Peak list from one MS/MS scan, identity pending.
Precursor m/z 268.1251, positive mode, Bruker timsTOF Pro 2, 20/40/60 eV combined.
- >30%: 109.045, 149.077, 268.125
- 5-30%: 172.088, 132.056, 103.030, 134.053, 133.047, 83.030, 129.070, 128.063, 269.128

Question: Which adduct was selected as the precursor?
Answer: [M+H]+
Question: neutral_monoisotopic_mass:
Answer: 267.1172
Question: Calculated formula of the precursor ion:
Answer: C16H15FN3+
Question: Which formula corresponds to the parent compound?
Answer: C16H14FN3
Question: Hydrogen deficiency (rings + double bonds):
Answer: 11
Question: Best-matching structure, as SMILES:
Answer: N#Cc1ccc(N2CCCC2c2ccc(F)cc2)nc1
